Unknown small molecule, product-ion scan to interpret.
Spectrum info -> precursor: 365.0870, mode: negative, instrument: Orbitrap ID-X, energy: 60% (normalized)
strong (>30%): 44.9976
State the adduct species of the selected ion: [M+HCOO]-. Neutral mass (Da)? 320.0885. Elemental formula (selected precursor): C16H12F3N4O3-. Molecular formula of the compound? C15H11F3N4O. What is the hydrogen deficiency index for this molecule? 11. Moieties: nitrile; pyridine; trifluoromethyl. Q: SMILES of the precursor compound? N#Cc1ncccc1N1CC(Oc2ccnc(C(F)(F)F)c2)C1.
